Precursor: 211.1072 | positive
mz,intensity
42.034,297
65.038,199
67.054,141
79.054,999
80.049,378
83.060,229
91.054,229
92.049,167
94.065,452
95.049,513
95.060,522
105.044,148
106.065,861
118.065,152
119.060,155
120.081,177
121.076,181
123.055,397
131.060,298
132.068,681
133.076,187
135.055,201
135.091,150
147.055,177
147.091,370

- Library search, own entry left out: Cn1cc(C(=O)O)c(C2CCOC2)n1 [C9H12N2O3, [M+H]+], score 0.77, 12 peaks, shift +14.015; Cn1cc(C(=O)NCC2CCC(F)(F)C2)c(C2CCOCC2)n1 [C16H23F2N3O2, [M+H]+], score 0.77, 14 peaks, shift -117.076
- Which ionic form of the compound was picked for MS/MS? [M+H]+
- State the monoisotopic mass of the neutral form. 210.1004
- Molecular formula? C10H14N2O3
- Major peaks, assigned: 132.068 C8H8N2+, 106.065 C7H8N+, 95.060 C5H7N2+
- Write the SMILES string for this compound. Cn1cc(C(=O)O)c(C2CCOCC2)n1
- MS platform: Orbitrap ID-X
- CE: NCE 60
